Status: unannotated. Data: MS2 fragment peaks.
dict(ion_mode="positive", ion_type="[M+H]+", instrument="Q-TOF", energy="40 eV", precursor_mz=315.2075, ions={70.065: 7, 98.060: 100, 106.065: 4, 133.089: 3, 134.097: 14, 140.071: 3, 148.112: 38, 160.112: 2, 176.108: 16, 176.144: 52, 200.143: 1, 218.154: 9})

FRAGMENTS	176.144 C12H18N+, 148.112 C10H14N+, 98.060 C5H8NO+
FORMULA	C19H26N2O2
SMILES	CC(C)c1ccc2c(c1)CCCN2C(=O)CC1CCCC(=O)N1
